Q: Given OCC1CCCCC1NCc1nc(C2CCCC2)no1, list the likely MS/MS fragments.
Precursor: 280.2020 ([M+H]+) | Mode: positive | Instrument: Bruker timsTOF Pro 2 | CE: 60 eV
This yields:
mz;Height;Ion
142.123;7;C8H16NO+
133.079;5;C8H9N2+
124.112;4;C8H14N+
116.050;4;
96.081;9;C6H10N+
95.086;100;C7H11+
93.070;41;C7H9+
91.055;38;C7H7+
83.061;7;C4H7N2+
81.071;8;C6H9+
81.058;4;C5H7N+
79.055;5;C6H7+
77.039;43;C6H5+
70.065;9;C4H8N+
67.055;70;C5H7+
65.038;5;C5H5+
